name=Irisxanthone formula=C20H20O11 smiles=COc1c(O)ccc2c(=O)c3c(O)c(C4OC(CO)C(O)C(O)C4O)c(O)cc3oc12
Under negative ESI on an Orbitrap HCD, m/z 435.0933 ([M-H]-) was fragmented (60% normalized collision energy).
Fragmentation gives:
243.029 3
258.016 5
259.024 5
271.024 27
272.031 100
283.024 3
287.019 3
299.018 3
